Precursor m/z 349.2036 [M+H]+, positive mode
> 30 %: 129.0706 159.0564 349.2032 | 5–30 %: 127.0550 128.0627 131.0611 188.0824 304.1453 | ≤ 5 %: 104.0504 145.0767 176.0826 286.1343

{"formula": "C21H24N4O", "groups": "amide, tertiary amine, benzene ring, imidazole", "smiles": "Cc1nc2c(C(=O)NCC3(N(C)C)Cc4ccccc4C3)cccc2[nH]1", "name": "N-{[2-(dimethylamino)-2,3-dihydro-1H-inden-2-yl]methyl}-2-methyl-1H-1,3-benzodiazole-4-carboxamide", "instrument": "Bruker timsTOF Pro 2", "collision_energy": "stepped 20/40/60 eV"}
